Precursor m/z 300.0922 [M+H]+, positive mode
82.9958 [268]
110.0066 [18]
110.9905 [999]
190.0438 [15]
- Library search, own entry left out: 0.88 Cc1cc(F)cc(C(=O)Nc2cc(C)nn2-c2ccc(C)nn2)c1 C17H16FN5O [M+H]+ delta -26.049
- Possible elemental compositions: C15H19Cl2NO (+1.9 ppm), C12H18N3O2PS (-2.7 ppm), C14H13N5OS (+2.8 ppm); 38 CHNOPSFCl formulas within 10 ppm
- Assigned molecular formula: C14H13N5OS
- Key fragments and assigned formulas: 110.9905 C5H3OS+; 82.9958 C4H3S+
- Please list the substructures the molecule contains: amide; thiophene; pyrazole
- Deduced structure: Cc1ccc(-n2nc(C)cc2NC(=O)c2ccsc2)nn1
- Name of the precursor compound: N-[3-methyl-1-(6-methylpyridazin-3-yl)-1H-pyrazol-5-yl]thiophene-3-carboxamide
- Which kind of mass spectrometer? Bruker timsTOF Pro 2
- Collision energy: 60 eV
- Collision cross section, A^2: 168.7
